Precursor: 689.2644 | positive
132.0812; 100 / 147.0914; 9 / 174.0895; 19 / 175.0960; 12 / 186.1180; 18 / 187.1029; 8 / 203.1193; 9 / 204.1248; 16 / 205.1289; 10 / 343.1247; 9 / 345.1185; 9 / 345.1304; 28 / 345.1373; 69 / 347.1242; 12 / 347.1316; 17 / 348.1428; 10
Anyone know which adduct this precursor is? [2M+H]+. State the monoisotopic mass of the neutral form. 344.1292. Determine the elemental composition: C19H21ClN2O2. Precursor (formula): C38H43Cl2N4O4+. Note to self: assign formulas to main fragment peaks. 345.1373 C19H22ClN2O2+, 174.0895 C11H12NO+, 147.0914 C9H11N2+, 132.0812 C9H10N+. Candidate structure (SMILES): Cc1cc(OC(C)C(=O)Nc2cccc3c2CNCC3)ccc1Cl. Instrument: Bruker timsTOF Pro 2. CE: 60 eV. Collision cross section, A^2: 259.8.
